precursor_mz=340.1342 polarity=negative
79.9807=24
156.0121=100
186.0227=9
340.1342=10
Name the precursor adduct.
[M-H]-
Formulas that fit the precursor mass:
C15H20F5NO2 (+0.2 ppm), C15H23N3O4S (+1.6 ppm), C12H21F6NO3 (-3.2 ppm); 29 CHNOPSFCl formulas within 5 ppm
Formula:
C15H23N3O4S
Chemical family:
Benzenoids > Benzene and substituted derivatives > Benzenesulfonamides
Translate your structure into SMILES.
CCN1CCCC1CNC(=O)c1cc(S(N)(=O)=O)ccc1OC
Common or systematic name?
Levosulpiride
Which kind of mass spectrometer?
Orbitrap ID-X
CE:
NCE 30%
